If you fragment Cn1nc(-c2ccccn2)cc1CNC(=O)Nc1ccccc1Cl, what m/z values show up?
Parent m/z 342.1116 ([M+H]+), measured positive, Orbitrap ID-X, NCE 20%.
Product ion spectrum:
m/z: 160.087 172.087 189.113 215.093 342.111
Height: 96 58 29 164 999
